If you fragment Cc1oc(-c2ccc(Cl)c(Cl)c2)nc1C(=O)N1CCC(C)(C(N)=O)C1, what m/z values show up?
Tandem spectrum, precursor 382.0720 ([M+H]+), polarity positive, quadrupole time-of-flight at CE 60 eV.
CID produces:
156.961 (I=10) 183.972 (I=100) 211.967 (I=16) 225.983 (I=2) 253.977 (I=6)
